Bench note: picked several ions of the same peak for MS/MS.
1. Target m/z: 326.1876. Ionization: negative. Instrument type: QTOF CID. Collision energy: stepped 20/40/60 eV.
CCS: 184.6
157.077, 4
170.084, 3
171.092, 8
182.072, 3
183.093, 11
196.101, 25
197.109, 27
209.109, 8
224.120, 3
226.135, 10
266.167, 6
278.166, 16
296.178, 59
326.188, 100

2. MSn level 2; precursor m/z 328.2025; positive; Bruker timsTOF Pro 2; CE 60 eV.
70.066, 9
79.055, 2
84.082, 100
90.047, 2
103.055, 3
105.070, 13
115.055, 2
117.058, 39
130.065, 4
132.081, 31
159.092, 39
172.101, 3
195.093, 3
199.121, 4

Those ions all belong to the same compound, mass 327.1949 from 326.1876 as [M-H]-, 327.1952 from 328.2025 as [M+H]+.
{"formula": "C19H25N3O2", "fragments": "from the [M+H]+ precursor, 159.092 C10H11N2+; 132.081 C9H10N+; 117.058 C8H7N+; 84.082 C5H10N+; 70.066 C4H8N+", "smiles": "Cc1[nH]c(C2CCCN2CC2(CO)COC2)nc1-c1ccccc1"}
